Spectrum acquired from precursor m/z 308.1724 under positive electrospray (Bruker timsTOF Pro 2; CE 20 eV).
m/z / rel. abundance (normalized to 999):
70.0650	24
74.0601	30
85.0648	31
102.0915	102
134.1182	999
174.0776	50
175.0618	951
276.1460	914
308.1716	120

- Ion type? [M+H]+
- Formulas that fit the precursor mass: C11H22FN5O4 (-1.5 ppm), C14H21N5O3 (+2.2 ppm), C12H23F2N5S (+2.9 ppm), C13H25NO7 (+6.6 ppm), C11H25N5O3S (-8.7 ppm); 14 CHNOPSFCl formulas within 10 ppm
- Deduce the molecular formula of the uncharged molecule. C14H21N5O3
- Deduced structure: COCCC(COC)NC(=O)c1c[nH]nc1-c1cnn(C)c1
